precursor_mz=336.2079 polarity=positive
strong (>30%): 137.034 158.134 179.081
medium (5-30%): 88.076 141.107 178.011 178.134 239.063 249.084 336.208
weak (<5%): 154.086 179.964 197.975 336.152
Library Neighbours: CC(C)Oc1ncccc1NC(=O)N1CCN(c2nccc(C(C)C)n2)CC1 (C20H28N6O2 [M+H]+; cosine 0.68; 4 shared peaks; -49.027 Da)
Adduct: [M+H]+
Formula: C18H26FN3O2
Groups: urea; pyridine; piperidine; pyrrolidine
Smiles: CC(C)Oc1cnccc1NC(=O)N1C2CCC1CC(CCF)C2
Instrument: Orbitrap ID-X
Collision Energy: NCE 30
